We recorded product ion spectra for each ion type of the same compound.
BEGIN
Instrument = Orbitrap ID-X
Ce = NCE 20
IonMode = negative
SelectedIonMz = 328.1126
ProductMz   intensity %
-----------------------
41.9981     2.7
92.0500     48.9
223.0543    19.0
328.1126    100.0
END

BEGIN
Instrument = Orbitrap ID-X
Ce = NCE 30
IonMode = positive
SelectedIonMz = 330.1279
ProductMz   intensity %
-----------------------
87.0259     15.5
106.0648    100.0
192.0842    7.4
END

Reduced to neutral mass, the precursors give 329.1199 from 328.1126 as [M-H]-; 329.1206 from 330.1279 as [M+H]+.
1. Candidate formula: C17H19N3O2S
2. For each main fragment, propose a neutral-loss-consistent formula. from the [M-H]- precursor, 223.0543 C10H11N2O2S-, 92.0500 C6H6N-
3. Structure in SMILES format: c1(OC2CCSC2)ccc(C(=O)NCCc2ccncc2)cn1
